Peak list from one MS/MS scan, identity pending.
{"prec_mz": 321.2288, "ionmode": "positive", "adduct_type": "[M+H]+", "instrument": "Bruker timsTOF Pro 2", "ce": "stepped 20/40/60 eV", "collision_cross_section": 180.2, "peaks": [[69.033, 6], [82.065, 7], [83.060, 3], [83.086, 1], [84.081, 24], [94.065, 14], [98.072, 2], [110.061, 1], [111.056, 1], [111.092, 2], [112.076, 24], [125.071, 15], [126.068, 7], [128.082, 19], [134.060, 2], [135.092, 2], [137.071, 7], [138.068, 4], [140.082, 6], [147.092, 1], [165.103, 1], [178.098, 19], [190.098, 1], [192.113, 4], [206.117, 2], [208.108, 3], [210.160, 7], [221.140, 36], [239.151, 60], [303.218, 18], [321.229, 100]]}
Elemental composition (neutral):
C17H28N4O2
Q: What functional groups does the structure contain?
amide; tertiary amine; pyrrolidine; pyrazole
Annotation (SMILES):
C1CCC(n2c(=O)c(NC(=O)C3CCN(C)C3)c(C)n2C)CC1
